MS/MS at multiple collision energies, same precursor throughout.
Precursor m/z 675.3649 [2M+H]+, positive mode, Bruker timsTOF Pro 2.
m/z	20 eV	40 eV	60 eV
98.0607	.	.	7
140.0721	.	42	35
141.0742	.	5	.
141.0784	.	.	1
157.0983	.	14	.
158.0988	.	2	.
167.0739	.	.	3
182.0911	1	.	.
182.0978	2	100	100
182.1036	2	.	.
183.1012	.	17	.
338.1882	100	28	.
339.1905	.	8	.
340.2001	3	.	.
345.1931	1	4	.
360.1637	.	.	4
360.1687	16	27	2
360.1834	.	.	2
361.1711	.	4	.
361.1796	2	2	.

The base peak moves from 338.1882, C20H24N3O2+, at the lowest energy to 182.0978, C13H12N+, at the highest.
- Composition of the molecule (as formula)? C20H23N3O2
- Name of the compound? 3-(2-oxopyrrolidin-1-yl)-N-{1-[4-(pyridin-3-yl)phenyl]ethyl}propanamide
- SMILES: CC(NC(=O)CCN1CCCC1=O)c1ccc(-c2cccnc2)cc1
